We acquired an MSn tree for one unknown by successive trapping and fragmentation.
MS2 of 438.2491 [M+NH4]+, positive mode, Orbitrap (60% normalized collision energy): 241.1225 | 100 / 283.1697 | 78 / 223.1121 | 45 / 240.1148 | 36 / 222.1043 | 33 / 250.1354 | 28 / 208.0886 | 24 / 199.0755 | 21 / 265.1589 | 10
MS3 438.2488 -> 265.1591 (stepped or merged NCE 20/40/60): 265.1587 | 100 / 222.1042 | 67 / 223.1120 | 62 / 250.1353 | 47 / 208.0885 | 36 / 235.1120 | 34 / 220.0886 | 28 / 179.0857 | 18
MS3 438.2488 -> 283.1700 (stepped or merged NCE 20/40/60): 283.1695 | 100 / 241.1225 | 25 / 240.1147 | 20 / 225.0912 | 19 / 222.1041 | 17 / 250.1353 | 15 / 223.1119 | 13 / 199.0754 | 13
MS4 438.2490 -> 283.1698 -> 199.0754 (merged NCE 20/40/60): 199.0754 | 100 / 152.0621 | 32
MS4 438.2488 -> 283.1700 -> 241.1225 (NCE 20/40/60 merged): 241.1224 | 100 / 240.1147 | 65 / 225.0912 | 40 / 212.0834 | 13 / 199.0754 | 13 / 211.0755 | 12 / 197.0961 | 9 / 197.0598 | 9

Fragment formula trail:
C23H36NO7+ -(C4H15NO6)-> C19H21O+
C23H36NO7+ -(C4H13NO5)-> C19H23O2+ -(C6H12)-> C13H11O2+
C23H36NO7+ -(C4H13NO5)-> C19H23O2+ -(C3H6)-> C16H17O2+
1. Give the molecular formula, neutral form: C23H32O7
2. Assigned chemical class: Diterpenoids
3. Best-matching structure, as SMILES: C1(O)CCC(C)(C(=O)OC)C2C(OC(C)=O)C(O)c3cc(C(C)C)cc(O)c3C12C
